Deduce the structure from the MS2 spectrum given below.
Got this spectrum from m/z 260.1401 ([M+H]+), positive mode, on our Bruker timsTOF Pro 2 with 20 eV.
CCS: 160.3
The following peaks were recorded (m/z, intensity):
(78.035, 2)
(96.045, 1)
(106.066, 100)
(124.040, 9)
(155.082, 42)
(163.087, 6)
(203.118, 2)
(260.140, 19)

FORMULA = C14H17N3O2
SMILES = Cc1nc(C)c(C(=O)N(C)C(C)c2ccccn2)o1
